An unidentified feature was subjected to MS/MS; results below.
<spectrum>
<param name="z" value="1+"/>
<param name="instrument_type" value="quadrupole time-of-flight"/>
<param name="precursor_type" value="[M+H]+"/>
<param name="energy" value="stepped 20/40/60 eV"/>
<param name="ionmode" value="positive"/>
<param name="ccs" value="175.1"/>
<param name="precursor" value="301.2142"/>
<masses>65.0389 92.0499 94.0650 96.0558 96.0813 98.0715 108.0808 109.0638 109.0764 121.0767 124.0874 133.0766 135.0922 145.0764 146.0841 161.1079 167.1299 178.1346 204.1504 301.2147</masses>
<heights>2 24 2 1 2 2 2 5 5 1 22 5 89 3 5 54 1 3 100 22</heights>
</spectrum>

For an [M+H]+ ion, the uncharged species has mass 301.2142 - 1.0073 = 300.2069 Da.
My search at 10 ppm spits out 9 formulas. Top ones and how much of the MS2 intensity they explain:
C13H25FN6O -1.5 ppm, 51%
C16H24N6 +2.3 ppm, 100%
C15H29ClN4 -3.8 ppm, 13%
C13H28N6S -9.0 ppm, 49%
Formula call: C16H24N6 | +2.3 ppm | RDBE 8
Taking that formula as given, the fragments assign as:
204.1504 C12H18N3+, loss of C4H7N3
161.1079 C10H13N2+, loss of C6H12N4
135.0922 C8H11N2+, loss of C8H14N4
124.0874 C6H10N3+, loss of C10H15N3
92.0499 C6H6N+, loss of C10H19N5
Fragment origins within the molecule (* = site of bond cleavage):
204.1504 *C(C)N1CCN(c2cc(C)ccn2)CC1
161.1079 *CCN(CC*)c1cc(C)ccn1
124.0874 *C(C)c1nc(CC)n[nH]1
92.0499 *c1cc(C)ccn1
Match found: C16H24N6 / N1(C(C)c2nc(CC)n[nH]2)CCN(c2cc(C)ccn2)CC1
Record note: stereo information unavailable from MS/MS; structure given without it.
